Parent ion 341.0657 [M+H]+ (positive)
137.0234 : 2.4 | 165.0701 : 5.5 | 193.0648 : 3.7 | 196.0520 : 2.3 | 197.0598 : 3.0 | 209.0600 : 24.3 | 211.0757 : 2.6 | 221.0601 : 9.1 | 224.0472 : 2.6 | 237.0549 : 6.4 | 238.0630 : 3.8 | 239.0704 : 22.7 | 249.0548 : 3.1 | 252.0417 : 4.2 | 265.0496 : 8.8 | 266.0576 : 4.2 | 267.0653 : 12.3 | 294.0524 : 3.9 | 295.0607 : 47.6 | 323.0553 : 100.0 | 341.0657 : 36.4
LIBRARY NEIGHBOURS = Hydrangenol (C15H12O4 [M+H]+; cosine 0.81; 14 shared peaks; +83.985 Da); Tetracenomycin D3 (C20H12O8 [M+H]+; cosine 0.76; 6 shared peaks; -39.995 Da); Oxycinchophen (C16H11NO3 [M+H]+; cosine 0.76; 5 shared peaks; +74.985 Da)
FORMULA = C18H12O7
CLASS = Organoheterocyclic compounds > Benzopyrans > 1-benzopyrans
GROUPS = phenol; alcohol; methoxy; benzene ring
SMILES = COc1c2c(cc3oc4cccc(O)c4c(=O)c13)OC1OC=CC21O
NAME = Austocystin I
INSTRUMENT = Orbitrap ID-X
COLLISION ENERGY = NCE 20/30/60 merged
